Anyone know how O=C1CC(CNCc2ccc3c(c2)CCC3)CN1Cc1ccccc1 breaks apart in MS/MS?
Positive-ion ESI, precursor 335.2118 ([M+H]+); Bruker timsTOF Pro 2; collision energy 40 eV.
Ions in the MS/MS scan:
131.0861:100 (C10H11+)
91.0543:14 (C7H7+)
116.0622:5 (C9H8+)
129.0704:3 (C10H9+)
115.0546:2 (C9H7+)
Ion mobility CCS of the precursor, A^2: 180.8
